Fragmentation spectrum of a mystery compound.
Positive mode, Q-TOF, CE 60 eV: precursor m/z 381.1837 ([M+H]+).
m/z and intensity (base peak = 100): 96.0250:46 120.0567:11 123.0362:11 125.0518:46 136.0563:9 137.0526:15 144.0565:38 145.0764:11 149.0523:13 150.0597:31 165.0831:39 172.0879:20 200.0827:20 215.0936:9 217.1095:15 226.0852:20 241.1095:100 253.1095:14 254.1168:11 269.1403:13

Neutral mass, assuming [M+H]+: 381.1837 - 1.0073 = 380.1764 Da.
Mass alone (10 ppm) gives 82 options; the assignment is C20H21FN6O, error +0.9 ppm, RDBE 13.
With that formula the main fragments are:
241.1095 C13H13N4O+, loss of C7H9FN2
226.0852 C12H10N4O+, loss of C8H12FN2
217.1095 C11H13N4O+, loss of C9H9FN2
200.0827 C11H10N3O+, loss of C9H12FN3
165.0831 C9H10FN2+, loss of C11H12N4O
150.0597 C8H7FN2+, loss of C12H15N4O
137.0526 C7H6FN2+, loss of C13H16N4O
125.0518 C6H6FN2+, loss of C14H16N4O
96.0250 C5H3FN+, loss of C15H19N5O
Structure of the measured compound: 6-ethyl-2-(6-{[1-(3-fluoropyridin-2-yl)pyrrolidin-3-yl]amino}pyridin-3-yl)-3,4-dihydropyrimidin-4-one, C20H21FN6O, CCc1cc(=O)[nH]c(-c2ccc(NC3CCN(c4ncccc4F)C3)nc2)n1.
